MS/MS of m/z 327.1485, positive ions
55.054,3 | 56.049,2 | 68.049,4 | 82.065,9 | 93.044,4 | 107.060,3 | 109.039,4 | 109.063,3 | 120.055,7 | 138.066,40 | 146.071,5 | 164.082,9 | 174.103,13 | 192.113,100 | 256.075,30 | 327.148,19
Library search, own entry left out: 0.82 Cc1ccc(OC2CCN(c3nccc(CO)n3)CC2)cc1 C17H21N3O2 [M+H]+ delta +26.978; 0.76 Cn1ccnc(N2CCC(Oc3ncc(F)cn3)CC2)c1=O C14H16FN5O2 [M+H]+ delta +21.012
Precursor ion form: [M+H]+
Candidate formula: C14H22N4O3S
Exercise: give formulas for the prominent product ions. 256.075 C10H14N3O3S+, 192.113 C10H14N3O+, 174.103 C10H12N3+, 164.082 C8H10N3O+, 146.071 C8H8N3+, 138.066 C6H8N3O+, 120.055 C6H6N3+, 82.065 C5H8N+
Which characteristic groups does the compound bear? alcohol; sulfonamide; piperidine; pyrrolidine; pyrimidine
Which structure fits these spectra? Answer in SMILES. C1CCCN1S(=O)(=O)C1CCN(c2nccc(CO)n2)CC1
State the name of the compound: {2-[4-(pyrrolidine-1-sulfonyl)piperidin-1-yl]pyrimidin-4-yl}methanol
Instrument: Orbitrap ID-X
Collision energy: stepped or merged NCE 20/30/60
